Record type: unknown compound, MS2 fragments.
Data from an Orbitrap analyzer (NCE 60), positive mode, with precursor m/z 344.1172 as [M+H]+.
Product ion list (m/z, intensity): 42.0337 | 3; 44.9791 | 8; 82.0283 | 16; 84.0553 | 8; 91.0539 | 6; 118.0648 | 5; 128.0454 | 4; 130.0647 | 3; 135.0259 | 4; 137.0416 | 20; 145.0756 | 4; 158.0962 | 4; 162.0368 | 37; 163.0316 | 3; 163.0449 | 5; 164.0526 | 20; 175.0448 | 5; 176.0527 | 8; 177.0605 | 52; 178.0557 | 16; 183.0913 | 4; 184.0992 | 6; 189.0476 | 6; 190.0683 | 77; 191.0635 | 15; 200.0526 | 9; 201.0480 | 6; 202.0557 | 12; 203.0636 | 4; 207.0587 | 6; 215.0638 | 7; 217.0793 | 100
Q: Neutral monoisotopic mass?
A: 343.1103
Q: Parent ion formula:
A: C16H18N5O2S+
Q: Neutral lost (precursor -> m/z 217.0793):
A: C4H5N3O2
Q: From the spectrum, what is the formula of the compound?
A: C16H17N5O2S
Q: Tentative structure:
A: O(C(=O)c1cn(C)nn1)C1CN(c2nc3c(C)ccc(C)c3s2)C1
